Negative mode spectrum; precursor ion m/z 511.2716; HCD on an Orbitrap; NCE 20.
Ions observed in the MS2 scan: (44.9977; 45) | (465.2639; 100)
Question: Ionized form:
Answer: [M+HCOO]-
Question: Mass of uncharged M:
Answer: 466.2733
Question: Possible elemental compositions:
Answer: C30H34N4O (+0.3 ppm), C20H32F2N10O (+1.1 ppm), C19H36F6N4O2 (-1.8 ppm); 50 CHNOPSFCl formulas within 5 ppm
Question: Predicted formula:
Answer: C30H34N4O
Question: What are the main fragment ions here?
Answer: 465.2639 C30H33N4O-
Question: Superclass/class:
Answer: Piperazines
Question: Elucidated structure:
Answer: N#Cc1ccc(CNC(=O)CCCCCN2CCN(c3ccccc3-c3ccccc3)CC2)cc1
